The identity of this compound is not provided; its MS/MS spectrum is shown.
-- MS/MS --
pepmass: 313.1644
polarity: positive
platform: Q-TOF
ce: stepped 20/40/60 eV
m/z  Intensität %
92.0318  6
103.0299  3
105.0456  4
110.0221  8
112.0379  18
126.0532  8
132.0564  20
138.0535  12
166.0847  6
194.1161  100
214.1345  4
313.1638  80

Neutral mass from [M+H]+: 313.1644 - 1.0073 = 312.1571 Da.
Of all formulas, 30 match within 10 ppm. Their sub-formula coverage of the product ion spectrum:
C10H17FN10O +0.1 ppm, 97%
C12H21ClN8 -2.1 ppm, 95%
C15H19F3N4 +3.0 ppm, 100%
C13H16N10 +3.8 ppm, 97%
C10H20N10S -7.0 ppm, 95%
Alternative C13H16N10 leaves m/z 92.0318 unexplained; C15H19F3N4 annotates it as C3H4F2N+.
Best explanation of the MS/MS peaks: C15H19F3N4 (+3.0 ppm, RDBE 7).
Fragment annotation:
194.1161 C9H15F3N+, loss of C6H5N3
138.0535 C5H7F3N+, loss of C10H13N3
132.0564 C7H6N3+, loss of C8H14F3N
126.0532 C4H7F3N+, loss of C11H13N3
112.0379 C3H5F3N+, loss of C12H15N3
Fragment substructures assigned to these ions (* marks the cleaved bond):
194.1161 *CCC1CCN(CC(F)(F)F)CC1
132.0564 *CNc1ncccc1C#N
Formula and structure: C15H19F3N4; N#Cc1cccnc1NCCC1CCN(CC(F)(F)F)CC1
